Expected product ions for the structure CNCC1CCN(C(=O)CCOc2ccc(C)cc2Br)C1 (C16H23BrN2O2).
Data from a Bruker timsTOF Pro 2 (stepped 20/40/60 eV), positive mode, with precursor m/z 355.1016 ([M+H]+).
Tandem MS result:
- weak (below 5%): 134.037	168.965	98.097	162.068	151.124	82.066	120.057
- medium (5-30%): 84.081	115.123	198.976
- strong (above 30% of base peak): 355.102	169.134
